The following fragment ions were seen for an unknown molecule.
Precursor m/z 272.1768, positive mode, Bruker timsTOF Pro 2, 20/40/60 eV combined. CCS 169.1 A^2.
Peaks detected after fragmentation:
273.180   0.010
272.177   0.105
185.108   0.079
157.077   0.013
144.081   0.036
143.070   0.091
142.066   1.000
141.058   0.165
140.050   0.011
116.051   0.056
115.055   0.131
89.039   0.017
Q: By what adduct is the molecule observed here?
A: [M+H]+
Q: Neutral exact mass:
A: 271.1685
Q: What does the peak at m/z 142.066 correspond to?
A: C10H8N+
Q: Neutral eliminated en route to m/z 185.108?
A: C4H9NO
Q: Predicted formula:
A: C16H21N3O
Q: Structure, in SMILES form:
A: C(c1ccc2ncccc2c1)N(C)CC(=O)NC(C)C
Q: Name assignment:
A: 2-{methyl[(quinolin-6-yl)methyl]amino}-N-(propan-2-yl)acetamide
